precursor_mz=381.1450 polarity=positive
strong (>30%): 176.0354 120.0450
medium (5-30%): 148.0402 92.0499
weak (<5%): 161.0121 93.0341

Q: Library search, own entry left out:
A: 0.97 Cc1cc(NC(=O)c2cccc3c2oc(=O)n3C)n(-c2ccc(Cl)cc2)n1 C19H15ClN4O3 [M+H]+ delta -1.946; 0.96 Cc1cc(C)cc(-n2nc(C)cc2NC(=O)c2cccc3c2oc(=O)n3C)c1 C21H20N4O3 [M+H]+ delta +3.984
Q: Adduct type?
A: [M+H]+
Q: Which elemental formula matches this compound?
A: C21H20N2O5
Q: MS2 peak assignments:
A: 176.0354 C9H6NO3+; 161.0121 C8H3NO3+; 148.0402 C8H6NO2+; 120.0450 C7H6NO+; 93.0341 C6H5O+; 92.0499 C6H6N+
Q: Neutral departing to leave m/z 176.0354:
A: C12H15NO2
Q: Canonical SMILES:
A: COC(=O)C1CN(C(=O)c2cccc3c2oc(=O)n3C)CC1c1ccccc1
Q: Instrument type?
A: Bruker timsTOF Pro 2
Q: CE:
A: 60 eV
Q: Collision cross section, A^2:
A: 190.9
